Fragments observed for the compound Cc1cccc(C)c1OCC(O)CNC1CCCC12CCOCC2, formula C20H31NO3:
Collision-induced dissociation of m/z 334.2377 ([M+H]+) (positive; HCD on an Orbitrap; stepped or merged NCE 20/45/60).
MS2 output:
55.0541 67 C4H7+
56.0494 160 C3H6N+
67.0540 266 C5H7+
69.0697 47 C5H9+
74.0599 256 C3H8NO+
79.0540 176 C6H7+
81.0697 40 C6H9+
91.0539 78 C7H7+
93.0697 252 C7H9+
95.0489 62 C6H7O+
95.0853 700 C7H11+
105.0696 99 C8H9+
109.1011 42 C8H13+
121.1011 51 C9H13+
123.0802 39 C8H11O+
133.1010 39 C10H13+
135.0803 77 C9H11O+
161.0961 113 C11H13O+
196.1332 247 C11H18NO2+
334.2374 999 C20H32NO3+
